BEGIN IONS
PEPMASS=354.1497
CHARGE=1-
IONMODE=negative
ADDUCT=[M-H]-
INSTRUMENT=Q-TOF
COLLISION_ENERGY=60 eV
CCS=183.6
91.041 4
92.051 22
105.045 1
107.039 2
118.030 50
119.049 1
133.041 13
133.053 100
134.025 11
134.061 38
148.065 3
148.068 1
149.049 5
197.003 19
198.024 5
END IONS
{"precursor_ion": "C16H24N3O4S-", "formula": "C16H25N3O4S", "rdbe": "6", "groups": "amide; tertiary amine; sulfonamide; benzene ring; morpholine", "name": "N-(4-{[2-methyl-2-(morpholin-4-yl)propyl]sulfamoyl}phenyl)acetamide", "smiles": "CC(=O)Nc1ccc(S(=O)(=O)NCC(C)(C)N2CCOCC2)cc1"}
